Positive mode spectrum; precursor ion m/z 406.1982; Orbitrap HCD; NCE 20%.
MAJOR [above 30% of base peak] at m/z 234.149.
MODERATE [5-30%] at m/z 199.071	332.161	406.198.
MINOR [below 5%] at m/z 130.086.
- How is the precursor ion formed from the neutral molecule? [M+H]+
- Formulas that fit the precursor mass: C14H33Cl2N5O4 (-0.1 ppm), C18H32NO7P (-1.8 ppm), C20H27N3O6 (+2.3 ppm), C17H32Cl2F3N3 (-4.0 ppm); 53 CHNOPSFCl formulas within 5 ppm
- What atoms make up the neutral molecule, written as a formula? C20H27N3O6
- What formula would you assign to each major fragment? 332.161 C17H22N3O4+; 234.149 C14H20NO2+; 199.071 C8H11N2O4+; 130.086 C6H12NO2+
- Predicted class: Amino acids, peptides, and analogues
- Which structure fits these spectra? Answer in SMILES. N1(C)CC(C(=O)O)N(C(=O)C(C)NC(CCc2ccccc2)C(=O)OCC)C1=O
- What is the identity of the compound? imidapril
